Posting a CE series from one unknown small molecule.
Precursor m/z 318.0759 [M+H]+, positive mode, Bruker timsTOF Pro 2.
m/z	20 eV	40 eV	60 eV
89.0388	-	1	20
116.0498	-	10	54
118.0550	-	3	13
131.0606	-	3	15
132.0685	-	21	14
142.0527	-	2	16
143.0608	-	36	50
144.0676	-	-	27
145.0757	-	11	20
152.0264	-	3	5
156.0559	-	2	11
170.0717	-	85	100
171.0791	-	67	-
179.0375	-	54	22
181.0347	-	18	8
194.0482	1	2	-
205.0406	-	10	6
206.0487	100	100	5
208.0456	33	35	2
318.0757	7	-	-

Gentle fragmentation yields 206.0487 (C10H9ClN3+) as the main ion, while stronger fragmentation makes 170.0717 (C10H8N3+) the main ion.
Formula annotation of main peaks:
206.0487 C10H9ClN3+; 170.0717 C10H8N3+; 156.0559 C9H6N3+; 143.0608 C9H7N2+; 142.0527 C9H6N2+; 132.0685 C8H8N2+; 131.0606 C8H7N2+; 89.0388 C7H5+
Formula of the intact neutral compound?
C14H12ClN5O2
Suggested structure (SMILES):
Cc1ccc(CNC(=O)c2ccon2)c(-n2cc(Cl)cn2)n1
Library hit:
N-{[2-(4-chloro-1H-pyrazol-1-yl)-6-methylpyridin-3-yl]methyl}-1,2-oxazole-3-carboxamide
